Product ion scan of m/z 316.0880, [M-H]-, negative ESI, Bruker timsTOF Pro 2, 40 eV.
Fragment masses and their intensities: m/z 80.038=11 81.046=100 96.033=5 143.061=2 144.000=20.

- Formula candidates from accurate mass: C22H11N3 (-0.1 ppm), C14H15N5O2S (+2.0 ppm), C12H20N3O3PS (-3.2 ppm), C16H13F2N3O2 (-7.3 ppm); 56 CHNOPSFCl formulas within 10 ppm
- Molecular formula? C14H15N5O2S
- Report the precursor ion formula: C14H14N5O2S-
- Annotate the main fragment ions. 81.046 C4H5N2-; 80.038 C4H4N2-
- Give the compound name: 5-methyl-N-{[3-(1H-pyrazol-1-yl)phenyl]methyl}-1H-pyrazole-4-sulfonamide
- Which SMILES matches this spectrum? Cc1[nH]ncc1S(=O)(=O)NCc1cccc(-n2cccn2)c1
